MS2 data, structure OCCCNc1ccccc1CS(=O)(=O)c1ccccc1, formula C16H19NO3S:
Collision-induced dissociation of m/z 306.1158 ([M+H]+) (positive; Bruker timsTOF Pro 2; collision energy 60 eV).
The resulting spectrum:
# High [above 30% of base peak]
131.073; 130.066; 118.066; 117.059; 91.055
# Mid [5-30%]
146.097; 144.081; 134.097; 129.070; 120.081; 107.074; 106.065
Collision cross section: 166.1
